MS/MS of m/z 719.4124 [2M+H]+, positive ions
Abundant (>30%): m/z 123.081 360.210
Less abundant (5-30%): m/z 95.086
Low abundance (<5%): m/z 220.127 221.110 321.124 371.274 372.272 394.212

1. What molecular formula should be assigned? C20H26FN3O2
2. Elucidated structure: CC1CC(NC(=O)C23CCCCC2C3)CCN1C(=O)c1ccncc1F
3. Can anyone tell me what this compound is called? N-[1-(3-fluoropyridine-4-carbonyl)-2-methylpiperidin-4-yl]bicyclo[4.1.0]heptane-1-carboxamide
4. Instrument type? Bruker timsTOF Pro 2
5. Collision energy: 20/40/60 eV combined
6. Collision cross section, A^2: 273.1
